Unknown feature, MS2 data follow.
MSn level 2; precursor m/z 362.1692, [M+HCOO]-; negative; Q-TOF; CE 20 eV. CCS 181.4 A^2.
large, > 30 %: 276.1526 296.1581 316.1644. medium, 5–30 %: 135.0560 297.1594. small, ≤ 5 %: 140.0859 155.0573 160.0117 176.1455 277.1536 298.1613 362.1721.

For [M+HCOO]- the neutral molecule weighs 362.1692 - 44.9982 = 317.1710.
Of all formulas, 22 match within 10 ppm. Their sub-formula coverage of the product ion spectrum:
C13H19N9O -0.8 ppm, 100%
C15H22F3N3O -1.6 ppm, 100%
C18H21F2N3 +2.0 ppm, 100%
C11H24N7O2P -6.0 ppm, 100%
Fragment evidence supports C15H22F3N3O and C13H19N9O equally; accepted formula C15H22F3N3O at -1.6 ppm with RDBE 5.
Here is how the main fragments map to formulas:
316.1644 C15H21F3N3O-, loss of formic acid from the adduct (CH2O2)
296.1581 C15H20F2N3O-, loss of CH3FO2
135.0560 C7H7N2O-, loss of C9H16F3NO2
The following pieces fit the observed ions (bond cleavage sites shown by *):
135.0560 *C(=O)CCc1ccnn1C
Note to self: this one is Cn1nccc1CCC(=O)NC1CCCCC1CC(F)(F)F, C15H22F3N3O.
